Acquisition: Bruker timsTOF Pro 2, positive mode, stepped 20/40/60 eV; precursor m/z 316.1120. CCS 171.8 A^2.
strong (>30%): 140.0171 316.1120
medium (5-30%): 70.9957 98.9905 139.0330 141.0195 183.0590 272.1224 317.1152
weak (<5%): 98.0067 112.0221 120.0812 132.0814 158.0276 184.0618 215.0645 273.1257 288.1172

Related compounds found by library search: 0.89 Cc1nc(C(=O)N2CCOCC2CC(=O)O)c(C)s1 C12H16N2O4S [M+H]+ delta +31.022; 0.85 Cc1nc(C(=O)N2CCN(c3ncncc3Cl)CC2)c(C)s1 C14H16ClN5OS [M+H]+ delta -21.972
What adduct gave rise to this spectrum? [M+H]+
Write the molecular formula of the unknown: C16H17N3O2S
Name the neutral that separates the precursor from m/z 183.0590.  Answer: C8H7NO
What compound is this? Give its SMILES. Cc1nc(C(=O)N2CCN(c3ccccc3)C(=O)C2)c(C)s1
